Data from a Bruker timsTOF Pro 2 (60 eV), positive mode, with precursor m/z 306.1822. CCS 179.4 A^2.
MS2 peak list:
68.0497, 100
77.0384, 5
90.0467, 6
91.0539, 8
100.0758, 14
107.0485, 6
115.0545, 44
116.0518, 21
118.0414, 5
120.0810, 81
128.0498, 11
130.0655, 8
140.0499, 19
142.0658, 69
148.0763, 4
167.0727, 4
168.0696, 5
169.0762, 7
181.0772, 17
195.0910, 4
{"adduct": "[M+H]+", "neutral_mass": "305.1739", "formula": "C16H23N3O3", "smiles": "CNC(=O)c1ccc(CN(C)C(=O)C2CC(OC)CN2)cc1", "name": "(2S,4S)-4-methoxy-N-methyl-N-{[4-(methylcarbamoyl)phenyl]methyl}pyrrolidine-2-carboxamide"}
